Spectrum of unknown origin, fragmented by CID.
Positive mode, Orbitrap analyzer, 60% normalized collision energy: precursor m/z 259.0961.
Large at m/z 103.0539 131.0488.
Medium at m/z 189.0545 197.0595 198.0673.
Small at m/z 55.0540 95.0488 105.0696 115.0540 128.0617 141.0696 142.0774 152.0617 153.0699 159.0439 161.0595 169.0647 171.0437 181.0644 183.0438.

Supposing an [M+H]+ ion, M works out to 259.0961 - 1.0073 = 258.0888 Da.
Against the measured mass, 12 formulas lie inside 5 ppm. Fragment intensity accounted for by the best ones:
C15H14O4 -1.5 ppm, 100%
C6H16FN4O4P -1.9 ppm, 95%
C9H15N4O3P +2.5 ppm, 98%
C8H11FN6O3 +4.5 ppm, 100%
Result: C15H14O4 (-1.5 ppm, RDBE 9). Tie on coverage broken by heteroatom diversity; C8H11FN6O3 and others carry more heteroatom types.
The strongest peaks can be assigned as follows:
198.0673 C13H10O2+, loss of C2H5O2
197.0595 C13H9O2+, loss of C2H6O2
189.0545 C11H9O3+, loss of C4H6O
131.0488 C9H7O+, loss of C6H8O3
103.0539 C8H7+, loss of C7H8O4
Explained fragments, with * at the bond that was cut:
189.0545 *Cc1c(OC)ccc2ccc(=O)oc12
Superclass/class: Phenylpropanoids and polyketides > Coumarins and derivatives
In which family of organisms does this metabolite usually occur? Rutaceae
It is Murrayone, C15H14O4; SMILES string C(=O)(Cc1c(OC)ccc2ccc(=O)oc12)C(=C)C.
